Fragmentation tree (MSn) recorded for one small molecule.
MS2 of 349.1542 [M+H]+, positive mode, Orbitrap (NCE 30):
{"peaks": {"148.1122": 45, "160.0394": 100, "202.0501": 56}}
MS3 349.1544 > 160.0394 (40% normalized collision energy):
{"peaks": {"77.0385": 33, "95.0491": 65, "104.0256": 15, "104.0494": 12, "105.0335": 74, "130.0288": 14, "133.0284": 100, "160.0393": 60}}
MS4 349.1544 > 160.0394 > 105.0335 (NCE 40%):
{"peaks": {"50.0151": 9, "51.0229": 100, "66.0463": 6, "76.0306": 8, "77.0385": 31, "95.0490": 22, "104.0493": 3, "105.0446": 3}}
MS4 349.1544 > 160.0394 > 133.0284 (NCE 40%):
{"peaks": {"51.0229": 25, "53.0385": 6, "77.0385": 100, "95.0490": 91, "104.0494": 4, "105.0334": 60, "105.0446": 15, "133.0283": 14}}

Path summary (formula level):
C21H21N2O3+ -(C12H15NO)-> C9H6NO2+ -(C2HNO)-> C7H5O+
C21H21N2O3+ -(C12H15NO)-> C9H6NO2+ -(CHN)-> C8H5O2+
Formula: C21H20N2O3
Structural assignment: c1ccc2c(c1)C(=O)N(CCC(=O)N1Cc3ccccc3C(C)C1)C2=O
